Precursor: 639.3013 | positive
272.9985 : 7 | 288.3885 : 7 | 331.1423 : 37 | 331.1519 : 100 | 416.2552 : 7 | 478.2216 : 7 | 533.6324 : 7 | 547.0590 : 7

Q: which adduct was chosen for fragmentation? [2M+Na]+
Molecular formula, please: C16H24N2O2S
In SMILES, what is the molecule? CC(CS(C)=O)NC(=O)N(C)CC1(c2ccccc2)CC1
Instrument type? Bruker timsTOF Pro 2
Energy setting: 20 eV
CCS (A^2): 244.0
